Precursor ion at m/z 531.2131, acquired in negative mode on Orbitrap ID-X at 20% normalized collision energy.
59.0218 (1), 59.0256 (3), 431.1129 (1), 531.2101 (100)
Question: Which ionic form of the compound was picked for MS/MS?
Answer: [M-H]-
Question: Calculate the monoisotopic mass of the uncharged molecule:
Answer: 532.2198
Question: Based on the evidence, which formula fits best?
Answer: C29H27F3N6O
Question: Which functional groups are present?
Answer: amide; tertiary amine; benzene ring; pyridine; piperazine; pyrazole; trifluoromethyl
Question: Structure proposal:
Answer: Cc1ccc(C(=O)Nc2ccc(CN3CCN(C)CC3)c(C(F)(F)F)c2)cc1C#Cc1cnc2[nH]ncc2c1
